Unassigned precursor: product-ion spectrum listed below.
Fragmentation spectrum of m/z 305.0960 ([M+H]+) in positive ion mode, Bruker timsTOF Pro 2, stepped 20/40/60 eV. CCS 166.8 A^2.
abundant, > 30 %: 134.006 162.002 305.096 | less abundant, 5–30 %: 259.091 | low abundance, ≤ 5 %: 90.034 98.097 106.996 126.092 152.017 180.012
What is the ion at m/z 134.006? C7H4NS+
Which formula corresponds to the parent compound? C15H16N2O3S
Putative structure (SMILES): n1csc2cccc(C(=O)N3CC(C)C(C)(C(=O)O)C3)c12
